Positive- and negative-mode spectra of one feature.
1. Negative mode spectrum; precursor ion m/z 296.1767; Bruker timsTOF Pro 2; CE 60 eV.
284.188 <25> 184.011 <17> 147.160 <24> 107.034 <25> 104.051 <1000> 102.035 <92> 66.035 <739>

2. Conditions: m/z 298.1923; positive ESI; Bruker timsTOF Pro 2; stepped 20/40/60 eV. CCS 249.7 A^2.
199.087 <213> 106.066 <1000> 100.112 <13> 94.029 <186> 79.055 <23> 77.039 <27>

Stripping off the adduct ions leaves 297.1840 from 296.1767 as [M-H]-; 297.1850 from 298.1923 as [M+H]+.
formula	C18H23N3O
fragments	from the [M+H]+ precursor, 199.087 C12H11N2O+, 106.066 C7H8N+, 94.029 C5H4NO+
smiles	CC1CCCCN1Cc1ccc(NC(=O)c2cc[nH]c2)cc1
